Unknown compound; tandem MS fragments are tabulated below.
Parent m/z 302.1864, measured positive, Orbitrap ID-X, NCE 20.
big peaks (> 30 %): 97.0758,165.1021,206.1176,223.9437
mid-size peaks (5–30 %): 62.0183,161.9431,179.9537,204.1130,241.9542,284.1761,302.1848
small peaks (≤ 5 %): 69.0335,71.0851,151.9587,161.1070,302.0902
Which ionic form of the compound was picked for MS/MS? [M+H]+
Give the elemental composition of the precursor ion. C17H24N3O2+
Neutral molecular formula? C17H23N3O2
What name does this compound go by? 3-(3,5-dimethyl-1H-pyrazol-1-yl)-N-(4-ethoxyphenyl)butanamide
Structure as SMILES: CCOc1ccc(NC(=O)CC(C)n2nc(C)cc2C)cc1
